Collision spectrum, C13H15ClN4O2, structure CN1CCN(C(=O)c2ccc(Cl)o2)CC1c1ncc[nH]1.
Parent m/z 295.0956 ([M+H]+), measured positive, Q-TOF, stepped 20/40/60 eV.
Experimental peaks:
| m/z | rel. int. | ion |
|---|---|---|
| 69.046 | 5 | C3H5N2+ |
| 72.985 | 2 | C3H2Cl+ |
| 83.061 | 4 | C4H7N2+ |
| 97.077 | 20 | C5H9N2+ |
| 98.084 | 38 | C5H10N2+ |
| 128.975 | 28 | C5H2ClO2+ |
| 163.088 | 2 |  |
| 227.059 | 100 | C10H12ClN2O2+ |
| 295.096 | 20 | C13H16ClN4O2+ |
CCS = 163.7
